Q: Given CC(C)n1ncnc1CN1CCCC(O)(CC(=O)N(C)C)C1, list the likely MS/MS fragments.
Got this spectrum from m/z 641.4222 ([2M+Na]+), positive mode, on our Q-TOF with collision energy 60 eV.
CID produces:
mz	INTENSITY %
332.206	100
245.137	79
199.145	10
181.135	6
154.125	3
209.046	2
CCS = 252.7
